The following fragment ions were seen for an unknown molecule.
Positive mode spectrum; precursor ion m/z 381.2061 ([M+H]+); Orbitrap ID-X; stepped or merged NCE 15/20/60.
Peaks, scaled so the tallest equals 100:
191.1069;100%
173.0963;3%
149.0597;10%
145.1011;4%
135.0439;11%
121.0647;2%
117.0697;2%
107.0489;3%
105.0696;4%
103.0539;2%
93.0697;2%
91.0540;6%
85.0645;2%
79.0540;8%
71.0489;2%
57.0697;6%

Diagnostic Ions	57.0697 = butyl cation
Formula	C24H28O4
Smiles	CCCC=C1OC(=O)C2=C1CCC1C3C=C4C(=O)OC(=CCCC)C4(CC3)C21
Name	Levistilide A
